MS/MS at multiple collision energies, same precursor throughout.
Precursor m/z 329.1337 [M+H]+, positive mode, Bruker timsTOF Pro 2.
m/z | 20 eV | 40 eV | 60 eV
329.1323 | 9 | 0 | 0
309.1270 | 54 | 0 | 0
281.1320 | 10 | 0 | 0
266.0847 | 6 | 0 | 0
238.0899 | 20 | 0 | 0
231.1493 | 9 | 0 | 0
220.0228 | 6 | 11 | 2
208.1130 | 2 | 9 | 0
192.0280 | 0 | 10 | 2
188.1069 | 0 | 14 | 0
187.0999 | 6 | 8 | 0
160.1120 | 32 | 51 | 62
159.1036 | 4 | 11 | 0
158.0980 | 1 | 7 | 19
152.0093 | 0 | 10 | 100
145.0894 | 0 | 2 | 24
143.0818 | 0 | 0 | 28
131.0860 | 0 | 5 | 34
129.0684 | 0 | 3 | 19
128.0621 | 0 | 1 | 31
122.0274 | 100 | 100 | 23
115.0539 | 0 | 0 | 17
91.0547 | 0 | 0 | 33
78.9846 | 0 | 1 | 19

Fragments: 309.1270 C15H21N2O3S+; 281.1320 C14H21N2O2S+; 188.1069 C12H14NO+; 160.1120 C11H14N+; 131.0860 C10H11+; 129.0684 C10H9+; 128.0621 C10H8+; 122.0274 C3H8NO2S+
Formula: C15H21FN2O3S
Smiles: Cc1ccccc1C1(F)CCN(C(=O)CN(C)S(C)(=O)=O)C1
